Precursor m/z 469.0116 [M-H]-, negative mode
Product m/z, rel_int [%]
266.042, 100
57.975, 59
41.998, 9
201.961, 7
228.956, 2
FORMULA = C16H19BrN6O2S2
DIAGNOSTIC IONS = 41.998 = cyanate
SMILES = CCN1CCc2c(sc(NC(=S)NC(=O)c3c(Br)cnn3C)c2C(N)=O)C1
INSTRUMENT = Orbitrap ID-X
COLLISION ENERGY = stepped or merged NCE 15/20/60
